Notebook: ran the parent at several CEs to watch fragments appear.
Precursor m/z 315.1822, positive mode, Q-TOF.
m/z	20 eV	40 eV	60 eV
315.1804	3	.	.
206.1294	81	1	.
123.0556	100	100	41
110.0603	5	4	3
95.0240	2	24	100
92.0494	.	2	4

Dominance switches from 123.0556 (C6H7N2O+) to 95.0240 (C4H3N2O+) across the collision energy range.
Adduct	[M+H]+
Formula	C17H22N4O2
Name	2-{[1-(1-ethyl-1H-pyrazole-4-carbonyl)piperidin-4-yl]oxy}-6-methylpyridine
Smiles	CCn1cc(C(=O)N2CCC(Oc3cccc(C)n3)CC2)cn1
